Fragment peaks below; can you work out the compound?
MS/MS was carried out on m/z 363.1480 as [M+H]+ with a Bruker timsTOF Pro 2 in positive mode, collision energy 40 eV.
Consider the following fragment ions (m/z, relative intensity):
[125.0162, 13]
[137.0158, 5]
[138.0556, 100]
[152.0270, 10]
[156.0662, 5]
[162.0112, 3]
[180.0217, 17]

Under [M+H]+, neutral M equals 363.1480 - 1.0073 = 362.1407 Da.
97 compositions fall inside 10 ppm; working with C19H23ClN2O3 (+2.8 ppm; RDBE 9).
Interpreting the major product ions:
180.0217 C9H7ClNO+, loss of C10H17NO2
152.0270 C8H7ClN+, loss of C11H17NO3
138.0556 C7H8NO2+, loss of C12H16ClNO
137.0158 C8H6Cl+, loss of C11H18N2O3
125.0162 C7H6Cl+, loss of C12H18N2O3; chlorobenzyl
Which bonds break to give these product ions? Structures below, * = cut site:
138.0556 *C(=O)c1cc(C(C)C)on1
137.0158 *CC(*)c1ccccc1Cl
125.0162 *C(*)c1ccccc1Cl
Answer: C19H23ClN2O3, CC(C)c1cc(C(=O)N2CC(c3ccccc3Cl)OCC2(C)C)no1
